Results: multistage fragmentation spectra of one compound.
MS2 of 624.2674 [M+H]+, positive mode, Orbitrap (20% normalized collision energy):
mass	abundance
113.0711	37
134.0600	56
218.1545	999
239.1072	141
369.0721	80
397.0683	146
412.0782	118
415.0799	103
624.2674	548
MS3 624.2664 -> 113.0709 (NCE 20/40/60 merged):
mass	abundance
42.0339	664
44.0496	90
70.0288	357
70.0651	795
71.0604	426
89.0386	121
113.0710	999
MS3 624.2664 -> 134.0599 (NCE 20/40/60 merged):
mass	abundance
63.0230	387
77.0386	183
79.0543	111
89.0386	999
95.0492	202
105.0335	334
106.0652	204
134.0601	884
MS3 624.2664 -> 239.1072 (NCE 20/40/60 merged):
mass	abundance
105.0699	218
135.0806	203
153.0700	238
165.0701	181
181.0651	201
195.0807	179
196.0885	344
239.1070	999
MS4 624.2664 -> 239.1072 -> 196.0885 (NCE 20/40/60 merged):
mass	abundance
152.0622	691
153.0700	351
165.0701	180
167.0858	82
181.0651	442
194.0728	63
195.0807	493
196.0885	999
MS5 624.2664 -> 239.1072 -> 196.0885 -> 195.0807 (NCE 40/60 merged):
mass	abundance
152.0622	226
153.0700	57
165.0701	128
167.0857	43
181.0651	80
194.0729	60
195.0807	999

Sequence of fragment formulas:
C32H42N5O4S2+ -(C27H33N3O3S2)-> C5H9N2O+
C32H42N5O4S2+ -(C24H34N4O3S2)-> C8H8NO+
1. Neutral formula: C32H41N5O4S2
2. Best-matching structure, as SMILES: COc1cc(C)c(Sc2cnc(NC(=O)c3ccc(CNC(C)C(C)(C)C)cc3)s2)cc1C(=O)N1CCN(C(C)=O)CC1
